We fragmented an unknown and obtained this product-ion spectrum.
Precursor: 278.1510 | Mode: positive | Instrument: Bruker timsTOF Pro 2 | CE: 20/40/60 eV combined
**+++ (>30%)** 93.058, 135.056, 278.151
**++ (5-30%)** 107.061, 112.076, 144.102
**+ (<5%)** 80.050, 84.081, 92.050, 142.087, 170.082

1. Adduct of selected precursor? [M+H]+
2. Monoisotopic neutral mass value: 277.1426
3. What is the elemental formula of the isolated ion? C14H20N3O3+
4. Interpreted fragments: 170.082 C8H12NO3+, 144.102 C7H14NO2+, 135.056 C7H7N2O+, 112.076 C6H10NO+, 107.061 C6H7N2+, 93.058 C6H7N+, 84.081 C5H10N+, 80.050 C5H6N+
5. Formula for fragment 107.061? C6H7N2+
6. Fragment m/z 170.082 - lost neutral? C6H8N2
7. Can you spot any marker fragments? 84.081 = tetrahydropyridinium (piperidine type)
8. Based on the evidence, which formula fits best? C14H19N3O3
9. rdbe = 7
10. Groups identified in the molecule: ester; methoxy; urea; pyridine; piperidine
11. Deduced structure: COC(=O)C1CCN(C(=O)NCc2ccncc2)CC1
